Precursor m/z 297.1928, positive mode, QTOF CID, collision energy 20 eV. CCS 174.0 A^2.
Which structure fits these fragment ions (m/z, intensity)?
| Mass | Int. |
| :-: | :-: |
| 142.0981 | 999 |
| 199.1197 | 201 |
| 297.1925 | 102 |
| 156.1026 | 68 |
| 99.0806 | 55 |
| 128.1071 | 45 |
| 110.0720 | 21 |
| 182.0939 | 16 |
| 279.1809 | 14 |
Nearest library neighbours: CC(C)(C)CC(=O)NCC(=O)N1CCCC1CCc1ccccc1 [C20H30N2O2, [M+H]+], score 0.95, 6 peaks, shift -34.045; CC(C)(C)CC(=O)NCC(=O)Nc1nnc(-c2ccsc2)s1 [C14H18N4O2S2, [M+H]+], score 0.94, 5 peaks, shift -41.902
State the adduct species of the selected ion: [M+H]+
Which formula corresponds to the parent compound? C14H24N4O3
Formula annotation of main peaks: 199.1197 C8H15N4O2+, 156.1026 C8H14NO2+, 142.0981 C6H12N3O+, 128.1071 C7H14NO+, 99.0806 C6H11O+
Which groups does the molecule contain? amide, methoxy, pyrazole
Resolved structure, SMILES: COCCn1ccc(NC(=O)CNC(=O)CC(C)(C)C)n1
Identity: N-({[1-(2-methoxyethyl)-1H-pyrazol-3-yl]carbamoyl}methyl)-3,3-dimethylbutanamide
